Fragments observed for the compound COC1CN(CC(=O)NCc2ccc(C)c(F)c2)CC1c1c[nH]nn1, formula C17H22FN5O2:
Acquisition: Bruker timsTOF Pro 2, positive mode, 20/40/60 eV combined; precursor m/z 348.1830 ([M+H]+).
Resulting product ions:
ions:
- {mz: 348.1831, intensity: 100}
- {mz: 303.1510, intensity: 5}
- {mz: 288.1515, intensity: 6}
- {mz: 181.1094, intensity: 94}
- {mz: 149.0821, intensity: 14}
- {mz: 124.0723, intensity: 6}
- {mz: 123.0614, intensity: 32}
- {mz: 121.0768, intensity: 14}
- {mz: 112.0767, intensity: 9}
- {mz: 108.0689, intensity: 9}
- {mz: 107.0610, intensity: 5}
- {mz: 94.0657, intensity: 7}
- {mz: 92.0502, intensity: 4}
- {mz: 80.0502, intensity: 9}
Collision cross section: 190.6
